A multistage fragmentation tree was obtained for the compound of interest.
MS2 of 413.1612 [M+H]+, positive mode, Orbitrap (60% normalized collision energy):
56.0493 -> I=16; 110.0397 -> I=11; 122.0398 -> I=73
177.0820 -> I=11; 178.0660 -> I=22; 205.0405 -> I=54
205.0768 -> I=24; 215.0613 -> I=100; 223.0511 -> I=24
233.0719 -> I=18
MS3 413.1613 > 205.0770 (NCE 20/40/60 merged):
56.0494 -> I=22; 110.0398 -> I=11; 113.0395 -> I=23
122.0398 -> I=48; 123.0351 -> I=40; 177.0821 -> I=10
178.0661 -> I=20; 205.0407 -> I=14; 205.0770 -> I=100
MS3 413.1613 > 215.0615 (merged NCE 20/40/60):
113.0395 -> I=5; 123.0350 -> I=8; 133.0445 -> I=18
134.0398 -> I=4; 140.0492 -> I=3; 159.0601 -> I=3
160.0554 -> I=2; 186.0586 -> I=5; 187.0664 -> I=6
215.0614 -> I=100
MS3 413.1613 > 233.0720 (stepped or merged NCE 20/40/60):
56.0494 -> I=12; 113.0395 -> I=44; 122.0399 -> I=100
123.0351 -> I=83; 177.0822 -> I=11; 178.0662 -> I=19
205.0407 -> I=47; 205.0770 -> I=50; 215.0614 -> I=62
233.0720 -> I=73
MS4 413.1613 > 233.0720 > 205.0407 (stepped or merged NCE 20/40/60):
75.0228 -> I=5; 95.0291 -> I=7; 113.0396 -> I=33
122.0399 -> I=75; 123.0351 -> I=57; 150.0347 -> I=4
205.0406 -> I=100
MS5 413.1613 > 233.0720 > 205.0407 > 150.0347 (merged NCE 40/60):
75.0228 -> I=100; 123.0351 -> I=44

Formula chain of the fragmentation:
C21H22FN4O4+ -(C10H12N2O3)-> C11H10FN2O+
C21H22FN4O4+ -(C9H14N2O3)-> C12H8FN2O+
C21H22FN4O4+ -(C9H12N2O2)-> C12H10FN2O2+ -(C2H4)-> C10H6FN2O2+ -(C2HNO)-> C8H5FNO+
formula	C21H21FN4O4
smiles	c1(C(=O)N2CCN(C(=O)c3ccco3)CC2)nn(-c2ccc(F)cc2)cc1OCC
